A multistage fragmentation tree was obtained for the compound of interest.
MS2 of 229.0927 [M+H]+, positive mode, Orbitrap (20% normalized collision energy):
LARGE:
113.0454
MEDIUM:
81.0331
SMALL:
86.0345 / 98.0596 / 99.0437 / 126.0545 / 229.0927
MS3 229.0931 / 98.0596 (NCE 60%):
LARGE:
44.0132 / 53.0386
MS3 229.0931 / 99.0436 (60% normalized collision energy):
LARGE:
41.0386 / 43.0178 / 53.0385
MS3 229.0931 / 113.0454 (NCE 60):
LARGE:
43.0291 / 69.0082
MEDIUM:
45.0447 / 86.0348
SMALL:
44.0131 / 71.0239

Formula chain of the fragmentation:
C8H13N4O4+, minus C3H6N4O2 gives C5H7O2+
C8H13N4O4+, minus C5H8O3 gives C3H5N4O+
Write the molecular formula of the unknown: C8H12N4O4. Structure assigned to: Decitabine. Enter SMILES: Nc1ncn(C2CC(O)C(CO)O2)c(=O)n1.
